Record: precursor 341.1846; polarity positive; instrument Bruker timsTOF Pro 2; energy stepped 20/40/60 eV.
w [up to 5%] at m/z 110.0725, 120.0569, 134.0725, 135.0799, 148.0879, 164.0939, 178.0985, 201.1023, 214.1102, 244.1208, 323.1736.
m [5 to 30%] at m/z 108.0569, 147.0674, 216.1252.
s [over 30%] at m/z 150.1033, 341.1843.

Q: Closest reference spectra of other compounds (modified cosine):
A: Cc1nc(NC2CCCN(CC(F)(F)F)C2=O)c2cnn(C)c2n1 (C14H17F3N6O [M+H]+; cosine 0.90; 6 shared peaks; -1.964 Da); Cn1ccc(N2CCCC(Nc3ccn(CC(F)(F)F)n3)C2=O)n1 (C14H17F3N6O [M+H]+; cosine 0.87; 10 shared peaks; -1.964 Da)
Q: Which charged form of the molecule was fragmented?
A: [M+H]+
Q: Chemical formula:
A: C16H20N8O
Q: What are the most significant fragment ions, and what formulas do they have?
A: 216.1252 C11H14N5+, 150.1033 C8H12N3+, 108.0569 C5H6N3+
Q: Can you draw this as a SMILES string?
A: Cc1nc(NC2CCCN(c3ccn(C)n3)C2=O)c2cnn(C)c2n1
